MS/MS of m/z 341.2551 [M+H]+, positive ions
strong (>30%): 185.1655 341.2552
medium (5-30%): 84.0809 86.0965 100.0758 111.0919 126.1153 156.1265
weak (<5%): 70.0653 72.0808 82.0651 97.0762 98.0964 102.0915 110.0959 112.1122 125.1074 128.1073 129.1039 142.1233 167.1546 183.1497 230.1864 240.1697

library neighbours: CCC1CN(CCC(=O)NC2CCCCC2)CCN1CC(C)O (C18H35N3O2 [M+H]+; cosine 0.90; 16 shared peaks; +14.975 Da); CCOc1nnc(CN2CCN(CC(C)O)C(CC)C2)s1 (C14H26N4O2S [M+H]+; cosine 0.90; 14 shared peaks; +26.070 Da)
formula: C17H32N4O3
fragments: 185.1655 C10H21N2O+; 156.1265 C8H16N2O+; 126.1153 C7H14N2+; 112.1122 C7H14N+; 111.0919 C6H11N2+; 100.0758 C5H10NO+; 86.0965 C5H12N+; 84.0809 C5H10N+
smiles: C(=O)(CN1CCN(CC(C)O)C(CC)C1)NC1CCCCNC1=O
instrument: Bruker timsTOF Pro 2
collision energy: 20/40/60 eV combined
ccs: 184.7
